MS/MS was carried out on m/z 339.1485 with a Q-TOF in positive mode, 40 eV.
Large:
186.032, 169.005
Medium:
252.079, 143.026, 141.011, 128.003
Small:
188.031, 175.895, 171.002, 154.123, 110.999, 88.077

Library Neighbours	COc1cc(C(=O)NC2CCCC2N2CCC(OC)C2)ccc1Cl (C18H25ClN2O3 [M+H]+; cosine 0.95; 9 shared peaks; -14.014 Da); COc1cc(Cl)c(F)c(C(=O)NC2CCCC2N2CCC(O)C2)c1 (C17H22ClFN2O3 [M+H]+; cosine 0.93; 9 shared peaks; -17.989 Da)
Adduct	[M+H]+
Candidate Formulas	C10H22F4N4O2S (+3.7 ppm), C17H23ClN2O3 (+4.4 ppm), C13H24F5O2P (-6.5 ppm), C21H23O2P (-6.9 ppm), C13H21F3N4OS (+7.1 ppm); 53 CHNOPSFCl formulas within 10 ppm
Formula	C17H23ClN2O3
Precursor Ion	C17H24ClN2O3+
Fragments	186.032 C8H9ClNO2+, 169.005 C8H6ClO2+, 143.026 C7H8ClO+
Smiles	COc1cc(C(=O)NC2CCCC2N2CCC(O)C2)ccc1Cl
